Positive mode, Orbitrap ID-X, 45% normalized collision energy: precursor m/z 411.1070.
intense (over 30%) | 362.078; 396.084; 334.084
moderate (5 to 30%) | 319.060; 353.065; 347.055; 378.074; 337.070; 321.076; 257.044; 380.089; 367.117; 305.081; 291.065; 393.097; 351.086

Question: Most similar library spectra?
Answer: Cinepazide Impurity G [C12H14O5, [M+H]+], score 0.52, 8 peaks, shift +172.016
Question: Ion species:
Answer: [M+H]+
Question: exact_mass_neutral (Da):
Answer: 410.1002
Question: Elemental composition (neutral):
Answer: C22H18O8
Question: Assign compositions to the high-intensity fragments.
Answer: 396.084 C21H16O8+, 362.078 C21H14O6+, 334.084 C20H14O5+
Question: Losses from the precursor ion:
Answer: CH3 (a methyl radical) to 396.084
Question: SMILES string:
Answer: c1c2c(cc3c(O)c4c(c(-c5cc(OC)c(OC)c(OC)c5)c13)C(=O)OC4)OCO2
Question: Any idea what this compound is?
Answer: Dehydropodophyllotoxin
Question: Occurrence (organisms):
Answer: Hernandia ovigera, Hernandia guianensis, Condea verticillata, Sinopodophyllum hexandrum and 3 more
